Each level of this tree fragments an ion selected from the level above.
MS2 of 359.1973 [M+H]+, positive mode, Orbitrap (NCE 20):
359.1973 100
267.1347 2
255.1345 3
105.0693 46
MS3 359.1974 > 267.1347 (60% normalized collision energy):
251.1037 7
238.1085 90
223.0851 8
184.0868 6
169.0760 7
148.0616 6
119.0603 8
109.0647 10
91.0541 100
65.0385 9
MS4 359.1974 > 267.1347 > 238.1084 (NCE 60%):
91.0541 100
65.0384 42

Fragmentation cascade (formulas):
C21H23N6+ -(C7H8)-> C14H15N6+ -(CH3N)-> C13H12N5+
- Which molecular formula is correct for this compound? C21H22N6
- Inferred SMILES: Cc1ccc(CNc2nc(Nc3ccc(C)cc3)c3cnn(C)c3n2)cc1
